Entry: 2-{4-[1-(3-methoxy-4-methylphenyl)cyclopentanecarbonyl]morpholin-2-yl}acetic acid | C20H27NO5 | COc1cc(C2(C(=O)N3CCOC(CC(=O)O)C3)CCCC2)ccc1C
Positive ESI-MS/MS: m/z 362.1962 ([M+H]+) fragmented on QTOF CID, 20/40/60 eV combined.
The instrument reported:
105.0705:4 135.0809:57 146.0812:2 189.1280:100 362.1960:5
Collision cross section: 183.4
